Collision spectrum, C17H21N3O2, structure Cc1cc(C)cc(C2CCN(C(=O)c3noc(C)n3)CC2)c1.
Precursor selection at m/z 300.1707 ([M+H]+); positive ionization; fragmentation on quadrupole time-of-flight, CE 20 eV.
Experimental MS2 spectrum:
119.0862 7
131.0868 2
133.0654 6
145.1019 7
159.1170 3
171.1175 4
173.1330 19
187.1131 2
188.1077 12
188.1441 9
216.1390 49
258.1607 100
300.1714 10
CCS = 176.9
